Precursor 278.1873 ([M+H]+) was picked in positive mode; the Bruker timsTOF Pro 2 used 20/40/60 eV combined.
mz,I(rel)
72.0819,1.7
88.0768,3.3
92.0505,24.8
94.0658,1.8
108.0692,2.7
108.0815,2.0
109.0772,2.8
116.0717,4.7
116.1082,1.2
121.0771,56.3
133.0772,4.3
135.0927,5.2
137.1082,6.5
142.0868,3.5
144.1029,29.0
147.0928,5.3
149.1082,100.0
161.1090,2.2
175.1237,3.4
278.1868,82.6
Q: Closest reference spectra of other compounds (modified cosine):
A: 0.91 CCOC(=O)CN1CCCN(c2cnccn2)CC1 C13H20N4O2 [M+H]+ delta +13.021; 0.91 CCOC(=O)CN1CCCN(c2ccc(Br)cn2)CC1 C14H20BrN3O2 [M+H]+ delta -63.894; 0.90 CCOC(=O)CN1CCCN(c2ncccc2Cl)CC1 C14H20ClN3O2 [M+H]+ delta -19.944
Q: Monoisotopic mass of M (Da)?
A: 277.1790
Q: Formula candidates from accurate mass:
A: C12H24FN3O3 (-0.5 ppm), C15H23N3O2 (+3.6 ppm), C10H21F2N7 (-9.5 ppm); 9 CHNOPSFCl formulas within 10 ppm
Q: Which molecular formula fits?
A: C15H23N3O2
Q: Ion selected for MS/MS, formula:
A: C15H24N3O2+
Q: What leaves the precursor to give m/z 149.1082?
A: C6H11NO2
Q: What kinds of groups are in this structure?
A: ester, tertiary amine, pyridine
Q: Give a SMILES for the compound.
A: CCOC(=O)CN1CCCN(c2cc(C)ccn2)CC1
